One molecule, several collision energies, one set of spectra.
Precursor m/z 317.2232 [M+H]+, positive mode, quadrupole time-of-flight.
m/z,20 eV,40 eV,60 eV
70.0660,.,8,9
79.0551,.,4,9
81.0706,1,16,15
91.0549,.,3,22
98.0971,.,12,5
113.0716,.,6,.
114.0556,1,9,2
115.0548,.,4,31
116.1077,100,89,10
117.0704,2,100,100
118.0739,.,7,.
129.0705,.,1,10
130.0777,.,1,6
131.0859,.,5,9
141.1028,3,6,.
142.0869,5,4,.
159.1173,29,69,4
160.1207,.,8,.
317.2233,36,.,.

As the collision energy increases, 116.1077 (C6H14NO+) gives way to 117.0704 (C9H9+) as the dominant ion.
{"formula": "C19H28N2O2", "smiles": "CC1(C)CCC(NC(=O)N2CCCC2CCO)c2ccccc21"}
